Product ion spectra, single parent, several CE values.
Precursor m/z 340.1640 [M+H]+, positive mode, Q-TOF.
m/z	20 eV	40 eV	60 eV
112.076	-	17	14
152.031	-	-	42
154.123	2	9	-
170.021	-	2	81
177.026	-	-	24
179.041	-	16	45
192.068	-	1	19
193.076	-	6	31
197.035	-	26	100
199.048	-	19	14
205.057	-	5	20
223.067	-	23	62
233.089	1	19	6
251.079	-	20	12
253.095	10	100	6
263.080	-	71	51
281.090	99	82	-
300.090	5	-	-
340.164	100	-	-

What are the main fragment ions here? 281.090 C14H12F3N2O+; 263.080 C14H10F3N2+; 253.095 C13H12F3N2+; 251.079 C13H10F3N2+; 233.089 C13H11F2N2+; 205.057 C11H7F2N2+; 199.048 C9H6F3N2+; 193.076 C13H9N2+. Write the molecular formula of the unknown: C17H20F3N3O. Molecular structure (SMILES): CC(C)NC(=O)C1CCN(c2ccc(C#N)cc2C(F)(F)F)CC1.
